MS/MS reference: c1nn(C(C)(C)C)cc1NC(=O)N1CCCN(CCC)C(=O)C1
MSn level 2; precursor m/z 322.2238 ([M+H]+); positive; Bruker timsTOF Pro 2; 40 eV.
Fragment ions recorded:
70.065 0.13 <C4H8N+>
72.081 0.53 <C4H10N+>
86.097 0.63 <C5H12N+>
98.096 0.06 <C6H12N+>
100.076 0.05 <C5H10NO+>
110.035 0.04 <C4H4N3O+>
113.071 0.02 <C5H9N2O+>
129.139 0.35 <C7H17N2+>
155.118 1.00 <C8H15N2O+>
157.134 0.29 <C8H17N2O+>
179.057 0.07 <C7H7N4O2+>
179.092 0.04 <C8H11N4O+>
207.087 0.06 <C9H11N4O2+>
Ion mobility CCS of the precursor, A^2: 183.8
